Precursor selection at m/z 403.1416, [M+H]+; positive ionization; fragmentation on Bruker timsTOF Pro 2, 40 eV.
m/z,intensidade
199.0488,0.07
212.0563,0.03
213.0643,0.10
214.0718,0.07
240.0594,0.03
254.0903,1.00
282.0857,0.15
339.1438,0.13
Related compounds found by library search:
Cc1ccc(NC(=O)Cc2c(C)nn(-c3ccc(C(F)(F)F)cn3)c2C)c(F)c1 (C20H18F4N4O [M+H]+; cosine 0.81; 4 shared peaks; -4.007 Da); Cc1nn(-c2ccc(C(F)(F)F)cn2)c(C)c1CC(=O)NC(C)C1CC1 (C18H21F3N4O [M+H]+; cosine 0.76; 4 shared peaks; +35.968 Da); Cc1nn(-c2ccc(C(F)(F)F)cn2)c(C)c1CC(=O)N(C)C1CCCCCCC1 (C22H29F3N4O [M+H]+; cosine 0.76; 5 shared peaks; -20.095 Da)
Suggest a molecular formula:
C17H21F3N4O2S
Structure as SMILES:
Cc1nn(-c2ccc(C(F)(F)F)cn2)c(C)c1CC(=O)NCC(C)S(C)=O
